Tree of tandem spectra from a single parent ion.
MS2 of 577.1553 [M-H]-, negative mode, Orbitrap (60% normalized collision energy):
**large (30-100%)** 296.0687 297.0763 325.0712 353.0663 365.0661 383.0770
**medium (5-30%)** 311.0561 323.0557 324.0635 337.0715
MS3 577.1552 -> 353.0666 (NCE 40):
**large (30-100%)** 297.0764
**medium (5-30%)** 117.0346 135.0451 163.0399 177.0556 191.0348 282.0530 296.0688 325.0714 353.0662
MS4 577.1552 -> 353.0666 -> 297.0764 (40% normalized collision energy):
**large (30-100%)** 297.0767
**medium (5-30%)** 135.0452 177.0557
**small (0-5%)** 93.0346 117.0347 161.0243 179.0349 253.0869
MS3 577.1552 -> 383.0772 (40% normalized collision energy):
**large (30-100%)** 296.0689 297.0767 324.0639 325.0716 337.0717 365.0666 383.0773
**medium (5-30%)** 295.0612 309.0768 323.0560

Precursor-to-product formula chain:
C27H29O14- -(C8H16O7)-> C19H13O7- -(C2O2)-> C17H13O5-
C27H29O14- -(C7H14O6)-> C20H15O8-
FORMULA: C27H30O14
SMILES: c1(O)c(C2OC(C)C(O)C(O)C2O)c(O)c(C2OC(CO)C(O)C(O)C2O)c2oc(-c3ccc(O)cc3)cc(=O)c12
NAME: Isoviolanthin
MAIN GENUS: Angiopteris
